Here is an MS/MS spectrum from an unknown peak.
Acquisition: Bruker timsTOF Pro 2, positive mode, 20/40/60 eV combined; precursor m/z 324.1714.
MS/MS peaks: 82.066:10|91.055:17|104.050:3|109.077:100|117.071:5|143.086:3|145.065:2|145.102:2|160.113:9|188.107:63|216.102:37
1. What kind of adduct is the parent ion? [M+H]+
2. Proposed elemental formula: C19H21N3O2
3. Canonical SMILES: Cc1cnccc1NC(=O)C(c1ccccc1)N1CCCCC1=O
